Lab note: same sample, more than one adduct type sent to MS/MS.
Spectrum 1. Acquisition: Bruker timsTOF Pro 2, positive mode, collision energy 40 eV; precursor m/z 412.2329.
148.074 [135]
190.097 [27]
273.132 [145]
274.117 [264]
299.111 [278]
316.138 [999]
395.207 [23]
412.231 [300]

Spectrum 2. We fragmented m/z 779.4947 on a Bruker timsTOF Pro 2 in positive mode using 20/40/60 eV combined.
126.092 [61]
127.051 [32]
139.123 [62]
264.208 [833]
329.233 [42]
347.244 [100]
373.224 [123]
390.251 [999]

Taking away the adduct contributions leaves 389.2437 from 412.2329 as [M+Na]+, 389.2437 from 779.4947 as [2M+H]+.
Formula: C20H31N5O3
Fragments: from the [2M+H]+ precursor, 390.251 C20H32N5O3+; 373.224 C20H29N4O3+; 347.244 C19H31N4O2+; 264.208 C15H26N3O+; 139.123 C8H15N2+
Smiles: NC(=O)NC1(C(=O)N2CCCC(Cc3nc(C4CCCCCC4)no3)C2)CC1
Name: (1-{3-[(3-cycloheptyl-1,2,4-oxadiazol-5-yl)methyl]piperidine-1-carbonyl}cyclopropyl)urea
